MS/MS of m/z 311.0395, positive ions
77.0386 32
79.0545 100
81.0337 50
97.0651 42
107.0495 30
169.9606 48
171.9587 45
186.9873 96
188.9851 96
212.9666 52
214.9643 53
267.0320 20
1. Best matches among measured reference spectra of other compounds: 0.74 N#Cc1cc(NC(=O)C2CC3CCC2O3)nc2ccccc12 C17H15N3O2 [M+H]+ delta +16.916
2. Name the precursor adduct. [M+H]+
3. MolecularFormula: C13H15BrN2O2
4. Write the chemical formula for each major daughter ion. 212.9666 C7H6BrN2O+, 186.9873 C6H8BrN2+, 169.9606 C6H5BrN+, 81.0337 C5H5O+, 79.0545 C6H7+
5. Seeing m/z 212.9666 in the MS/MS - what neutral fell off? C6H10O
6. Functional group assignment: amide, pyridine, aryl bromide
7. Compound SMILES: Cc1cc(Br)cnc1NC(=O)C1CC2CCC1O2
8. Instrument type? Bruker timsTOF Pro 2
9. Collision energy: 40 eV
10. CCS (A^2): 158.3
